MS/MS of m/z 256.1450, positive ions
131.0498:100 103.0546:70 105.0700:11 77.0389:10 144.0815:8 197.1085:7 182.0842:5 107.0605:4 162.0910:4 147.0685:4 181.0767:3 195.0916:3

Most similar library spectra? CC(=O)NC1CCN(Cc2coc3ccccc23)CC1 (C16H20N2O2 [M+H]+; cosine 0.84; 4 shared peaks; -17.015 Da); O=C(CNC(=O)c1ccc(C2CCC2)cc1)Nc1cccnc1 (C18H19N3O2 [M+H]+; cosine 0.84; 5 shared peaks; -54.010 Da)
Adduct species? [M+H]+
Neutral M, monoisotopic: 255.1372
Formulas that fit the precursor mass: C15H17N3O (+2.2 ppm), C13H22NO2P (-4.3 ppm), C7H21N5O3S (+4.8 ppm), C10H23FNO3P (-8.8 ppm), C11H23ClFNO2 (-9.5 ppm); 11 CHNOPSFCl formulas within 10 ppm
Which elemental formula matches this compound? C15H17N3O
Formula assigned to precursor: C15H18N3O+
Diagnostic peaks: 77.0389 = phenyl
Which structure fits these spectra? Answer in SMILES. CNC(=O)c1cccc(CCNc2ccccn2)c1
Which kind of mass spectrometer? Bruker timsTOF Pro 2
Energy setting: 40 eV
Collision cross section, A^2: 153.8
